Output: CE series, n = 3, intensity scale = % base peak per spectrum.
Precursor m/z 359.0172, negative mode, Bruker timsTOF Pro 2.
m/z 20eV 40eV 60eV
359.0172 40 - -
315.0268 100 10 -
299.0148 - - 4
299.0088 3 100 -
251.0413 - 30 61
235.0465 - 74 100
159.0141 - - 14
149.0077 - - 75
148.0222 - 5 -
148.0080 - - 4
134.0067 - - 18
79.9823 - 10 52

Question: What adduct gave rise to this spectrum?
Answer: [M-H]-
Question: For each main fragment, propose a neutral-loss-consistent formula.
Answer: 315.0268 C15H11N2O2S2-, 299.0088 C15H9NO2S2-, 79.9823 H2NO2S-
Question: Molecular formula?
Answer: C16H12N2O4S2
Question: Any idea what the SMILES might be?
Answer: NS(=O)(=O)c1ccc(-c2csc(-c3cccc(C(=O)O)c3)n2)cc1
